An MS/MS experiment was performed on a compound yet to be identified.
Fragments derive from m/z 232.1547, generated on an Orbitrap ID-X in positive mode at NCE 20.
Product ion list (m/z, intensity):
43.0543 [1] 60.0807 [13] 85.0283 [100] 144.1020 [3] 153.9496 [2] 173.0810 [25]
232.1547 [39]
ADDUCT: [M]+
FORMULA: C11H22NO4+
SMILES: CC(C)C(=O)OC(CC(=O)O)C[N+](C)(C)C
NAME: Isobutyryl-L-carnitine
